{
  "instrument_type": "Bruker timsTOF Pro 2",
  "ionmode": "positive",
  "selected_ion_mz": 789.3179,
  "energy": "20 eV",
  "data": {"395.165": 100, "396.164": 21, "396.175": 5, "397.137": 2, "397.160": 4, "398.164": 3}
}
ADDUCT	[2M+H]+
FORMULA	C19H26N2O5S
PRECURSOR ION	C38H53N4O10S2+
